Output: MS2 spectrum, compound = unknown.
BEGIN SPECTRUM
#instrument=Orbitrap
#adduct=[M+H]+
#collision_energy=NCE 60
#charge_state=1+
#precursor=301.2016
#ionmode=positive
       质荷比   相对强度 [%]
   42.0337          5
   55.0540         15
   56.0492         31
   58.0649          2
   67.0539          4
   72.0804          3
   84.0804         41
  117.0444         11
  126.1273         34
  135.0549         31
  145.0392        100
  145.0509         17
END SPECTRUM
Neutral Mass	300.1950
Precursor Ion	C17H25N4O+
Fragments	145.0392 C8H5N2O+, 126.1273 C8H16N+, 117.0444 C7H5N2+, 84.0804 C5H10N+, 67.0539 C5H7+, 56.0492 C3H6N+, 55.0540 C4H7+, 42.0337 C2H4N+
Diagnostic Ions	84.0804 = tetrahydropyridinium (piperidine type)
Formula	C17H24N4O
Rdbe	8
Groups	amide; tertiary amine; pyridine; piperidine
Smiles	C1CC(N(C)C(=O)c2cnc3[nH]ccc3c2)CCN1C(C)C
